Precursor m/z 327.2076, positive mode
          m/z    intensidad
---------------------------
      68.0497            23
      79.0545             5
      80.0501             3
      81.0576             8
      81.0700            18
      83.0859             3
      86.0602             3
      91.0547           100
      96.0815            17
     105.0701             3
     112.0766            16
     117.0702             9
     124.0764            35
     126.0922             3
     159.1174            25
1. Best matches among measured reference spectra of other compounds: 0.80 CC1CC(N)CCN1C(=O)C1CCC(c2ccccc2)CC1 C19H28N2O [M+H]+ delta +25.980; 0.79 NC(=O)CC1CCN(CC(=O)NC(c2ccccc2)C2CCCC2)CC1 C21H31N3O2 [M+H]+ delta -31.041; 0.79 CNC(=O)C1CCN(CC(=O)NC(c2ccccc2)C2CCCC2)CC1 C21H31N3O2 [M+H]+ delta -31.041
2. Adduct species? [M+H]+
3. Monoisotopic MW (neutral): 326.1994
4. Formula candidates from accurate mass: C20H26N2O2 (+2.7 ppm), C12H30N4O4S (+4.7 ppm), C14H31ClN2O4 (+9.5 ppm); 27 CHNOPSFCl formulas within 10 ppm
5. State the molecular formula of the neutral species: C20H26N2O2
6. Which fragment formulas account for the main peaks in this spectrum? 159.1174 C12H15+, 124.0764 C7H10NO+, 91.0547 C7H7+, 81.0700 C6H9+, 68.0497 C4H6N+
7. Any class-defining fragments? 91.0547 = benzyl/tropylium
8. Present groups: amide; benzene ring
9. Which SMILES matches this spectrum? CCc1onc(C)c1CNC(=O)C1CCCCC1c1ccccc1
10. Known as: rac-(1R,2S)-N-[(5-ethyl-3-methyl-1,2-oxazol-4-yl)methyl]-2-phenylcyclohexane-1-carboxamide
11. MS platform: Bruker timsTOF Pro 2
12. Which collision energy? 40 eV
13. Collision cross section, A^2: 176.8
